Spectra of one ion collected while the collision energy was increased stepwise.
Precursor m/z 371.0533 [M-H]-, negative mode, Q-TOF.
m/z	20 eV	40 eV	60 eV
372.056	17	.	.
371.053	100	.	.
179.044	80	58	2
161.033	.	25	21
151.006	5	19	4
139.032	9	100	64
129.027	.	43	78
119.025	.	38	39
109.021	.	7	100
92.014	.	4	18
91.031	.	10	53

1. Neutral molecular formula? C15H12ClF3N4O2
2. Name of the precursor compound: 2-(1-{[5-(3-chlorophenyl)-1,3,4-oxadiazol-2-yl]methyl}-3-(trifluoromethyl)-1H-pyrazol-4-yl)ethan-1-ol
3. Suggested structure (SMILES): C(F)(F)(F)c1nn(Cc2nnc(-c3cccc(Cl)c3)o2)cc1CCO
